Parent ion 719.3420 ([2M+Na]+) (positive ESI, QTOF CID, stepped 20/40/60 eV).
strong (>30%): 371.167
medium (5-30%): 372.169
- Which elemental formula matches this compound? C15H23F3N4O2
- Parent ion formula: C30H46F6N8NaO4+
- Give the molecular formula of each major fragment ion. 371.167 C15H23F3N4NaO2+
